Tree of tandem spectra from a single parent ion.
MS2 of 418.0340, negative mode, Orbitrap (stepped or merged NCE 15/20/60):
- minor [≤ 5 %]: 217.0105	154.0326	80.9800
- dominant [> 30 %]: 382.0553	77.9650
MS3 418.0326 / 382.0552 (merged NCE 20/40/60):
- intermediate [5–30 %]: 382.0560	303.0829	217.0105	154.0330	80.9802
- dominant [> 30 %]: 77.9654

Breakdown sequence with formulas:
C12H21ClN3O5S3-, minus ClH gives C12H20N3O5S3-
1. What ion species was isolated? [M+Cl]-
2. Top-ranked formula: C12H21N3O5S3
3. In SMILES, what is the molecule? CCNC1CN(CCCOC)S(=O)(=O)c2sc(S(N)(=O)=O)cc21
4. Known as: Brinzolamide
